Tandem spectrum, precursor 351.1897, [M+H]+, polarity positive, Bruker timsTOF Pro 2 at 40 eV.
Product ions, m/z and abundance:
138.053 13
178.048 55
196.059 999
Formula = C16H25F3N2O3
Fragments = 196.059 C7H9F3NO2+, 178.048 C7H7F3NO+
Smiles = O=C(CN1CC(C(=O)O)C(C(F)(F)F)C1)NCCC1CCCCC1
